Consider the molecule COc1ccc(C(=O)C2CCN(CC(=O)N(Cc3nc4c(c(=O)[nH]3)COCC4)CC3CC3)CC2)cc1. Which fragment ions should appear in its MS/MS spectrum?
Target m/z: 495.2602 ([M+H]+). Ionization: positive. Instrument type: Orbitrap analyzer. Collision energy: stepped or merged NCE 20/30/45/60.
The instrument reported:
232.1336 = 100 C14H18NO2+ | 189.0913 = 40 C12H13O2+ | 121.0648 = 20 C8H9O+ | 135.0442 = 13 C8H7O2+ | 495.2597 = 10 C27H35N4O5+ | 203.1070 = 7 C13H15O2+ | 96.0808 = 3 C6H10N+
